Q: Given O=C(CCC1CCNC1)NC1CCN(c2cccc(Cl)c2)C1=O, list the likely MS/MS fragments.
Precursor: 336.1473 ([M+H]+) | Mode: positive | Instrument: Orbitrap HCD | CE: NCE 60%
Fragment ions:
Dominant (30-100%): 82.0653
Intermediate (5-30%): 126.0918; 140.0268
Minor (0-5%): 67.0418; 80.0497
